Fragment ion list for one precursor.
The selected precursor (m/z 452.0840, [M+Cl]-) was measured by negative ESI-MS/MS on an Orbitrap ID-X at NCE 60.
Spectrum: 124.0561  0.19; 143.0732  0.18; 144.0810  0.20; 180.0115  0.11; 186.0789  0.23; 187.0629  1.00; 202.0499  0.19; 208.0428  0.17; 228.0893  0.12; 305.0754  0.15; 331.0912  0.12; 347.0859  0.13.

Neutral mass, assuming [M+Cl]-: 452.0840 - 34.9694 = 417.1146 Da.
formula_candidates=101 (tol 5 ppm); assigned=C20H20FN3O4S; error=-3.0 ppm; rdbe=12
The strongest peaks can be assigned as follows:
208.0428 C10H10NO2S-, loss of C10H10ClFN2O2
144.0810 C10H10N-, loss of C10H10ClFN2O4S
143.0732 C10H9N-, loss of C10H11ClFN2O4S
124.0561 C7H7FN-, loss of C13H13ClN2O4S
Assigned: N-(4-{3-[(4-FLUORO-2-METHYLPHENYL)SULFAMOYL]-4-METHYLPHENYL}-3-METHYL-1,2-OXAZOL-5-YL)ACETAMIDE / C20H20FN3O4S / CC(=O)Nc1onc(C)c1-c1ccc(C)c(S(=O)(=O)Nc2ccc(F)cc2C)c1
